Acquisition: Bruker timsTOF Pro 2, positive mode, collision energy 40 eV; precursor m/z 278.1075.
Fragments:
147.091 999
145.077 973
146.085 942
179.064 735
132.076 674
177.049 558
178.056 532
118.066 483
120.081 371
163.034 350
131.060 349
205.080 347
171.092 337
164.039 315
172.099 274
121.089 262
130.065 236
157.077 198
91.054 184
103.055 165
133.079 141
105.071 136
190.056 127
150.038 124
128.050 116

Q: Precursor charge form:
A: [M+H]+
Q: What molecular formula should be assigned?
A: C12H15N5OS
Q: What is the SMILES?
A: Cc1cccc(C)c1-n1nnnc1SC(C)C(N)=O
